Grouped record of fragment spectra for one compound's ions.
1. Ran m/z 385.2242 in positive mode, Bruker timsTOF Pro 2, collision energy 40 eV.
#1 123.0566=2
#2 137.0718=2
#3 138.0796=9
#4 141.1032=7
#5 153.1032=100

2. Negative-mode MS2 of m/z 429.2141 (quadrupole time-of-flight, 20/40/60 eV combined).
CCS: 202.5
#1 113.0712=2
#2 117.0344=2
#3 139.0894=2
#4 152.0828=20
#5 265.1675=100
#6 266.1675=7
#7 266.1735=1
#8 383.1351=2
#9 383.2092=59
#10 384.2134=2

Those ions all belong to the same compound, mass 384.2169 from 385.2242 as [M+H]+, 384.2159 from 429.2141 as [M+HCOO]-.
What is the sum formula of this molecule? C21H28N4O3
Base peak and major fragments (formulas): from the [M+H]+ precursor, 153.1032 C8H13N2O+, 141.1032 C7H13N2O+, 138.0796 C7H10N2O+
Which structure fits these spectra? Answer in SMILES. CCc1nn(C)c(OC)c1CNC(=O)C1CCCN1C(=O)Cc1ccccc1
